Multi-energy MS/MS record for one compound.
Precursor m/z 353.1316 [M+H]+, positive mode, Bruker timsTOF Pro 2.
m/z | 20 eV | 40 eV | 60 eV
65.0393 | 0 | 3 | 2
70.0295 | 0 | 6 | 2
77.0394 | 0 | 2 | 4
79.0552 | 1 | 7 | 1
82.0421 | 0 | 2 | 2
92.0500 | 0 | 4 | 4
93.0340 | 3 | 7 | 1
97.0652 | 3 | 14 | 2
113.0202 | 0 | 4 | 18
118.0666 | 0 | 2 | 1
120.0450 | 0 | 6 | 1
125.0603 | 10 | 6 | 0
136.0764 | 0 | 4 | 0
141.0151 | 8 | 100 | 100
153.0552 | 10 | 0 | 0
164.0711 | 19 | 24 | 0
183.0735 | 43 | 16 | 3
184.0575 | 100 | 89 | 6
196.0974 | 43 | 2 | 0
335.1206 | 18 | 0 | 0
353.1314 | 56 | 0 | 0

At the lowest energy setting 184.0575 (C9H8F2NO+) is the base peak; at the highest, 141.0151 (C7H3F2O+) is.
formula	C17H18F2N2O4
smiles	COC(=O)C12CC(C(=O)NCCNC(=O)c3c(F)cccc3F)(C1)C2
name	methyl 3-({2-[(2,6-difluorophenyl)formamido]ethyl}carbamoyl)bicyclo[1.1.1]pentane-1-carboxylate
